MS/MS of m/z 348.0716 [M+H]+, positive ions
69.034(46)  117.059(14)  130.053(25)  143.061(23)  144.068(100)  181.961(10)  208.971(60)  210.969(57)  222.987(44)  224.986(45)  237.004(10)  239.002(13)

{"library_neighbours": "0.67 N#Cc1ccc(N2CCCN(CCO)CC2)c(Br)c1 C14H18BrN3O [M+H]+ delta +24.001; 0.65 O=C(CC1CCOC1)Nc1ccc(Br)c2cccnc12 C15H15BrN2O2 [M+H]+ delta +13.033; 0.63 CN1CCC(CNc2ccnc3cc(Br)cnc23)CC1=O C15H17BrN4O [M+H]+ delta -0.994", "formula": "C16H18BrN3O", "fragments": "208.971 C8H6BrN2+; 144.068 C9H8N2+; 69.034 C4H5O+", "name": "5-bromo-2-(4-cyclopropanecarbonyl-1,4-diazepan-1-yl)benzonitrile", "smiles": "N#Cc1cc(Br)ccc1N1CCCN(C(=O)C2CC2)CC1", "instrument": "Bruker timsTOF Pro 2", "collision_energy": "60 eV", "ccs": "169.4"}
